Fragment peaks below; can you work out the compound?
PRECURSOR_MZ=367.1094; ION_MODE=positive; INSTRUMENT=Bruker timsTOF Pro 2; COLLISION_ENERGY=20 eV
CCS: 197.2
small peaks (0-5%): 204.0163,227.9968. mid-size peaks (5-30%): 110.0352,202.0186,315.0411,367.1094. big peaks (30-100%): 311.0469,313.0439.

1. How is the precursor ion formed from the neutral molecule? [M+H]+
2. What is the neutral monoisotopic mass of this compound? 366.1014
3. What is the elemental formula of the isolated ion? C17H21Cl2N4O+
4. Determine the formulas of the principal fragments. 311.0469 C13H13Cl2N4O+, 202.0186 C9H10Cl2N+, 110.0352 C4H4N3O+
5. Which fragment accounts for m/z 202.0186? C9H10Cl2N+
6. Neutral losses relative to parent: C4H8 (butene) to 311.0469
7. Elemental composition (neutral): C17H20Cl2N4O
8. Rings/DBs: 9
9. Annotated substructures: urea, benzene ring, pyrazole, aryl chloride
10. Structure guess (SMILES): CC(C)(C)n1cc(NC(=O)N2CCc3c(Cl)cc(Cl)cc3C2)cn1
